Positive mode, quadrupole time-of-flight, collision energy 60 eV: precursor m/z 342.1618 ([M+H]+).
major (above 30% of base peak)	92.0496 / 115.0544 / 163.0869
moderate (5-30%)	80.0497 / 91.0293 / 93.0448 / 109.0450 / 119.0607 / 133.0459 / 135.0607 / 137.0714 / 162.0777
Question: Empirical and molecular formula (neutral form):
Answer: C19H20FN3O2
Question: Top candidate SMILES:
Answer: c1cc(F)ccc1C1CC1NC(=O)c1cc(N2CCOCC2)ccn1
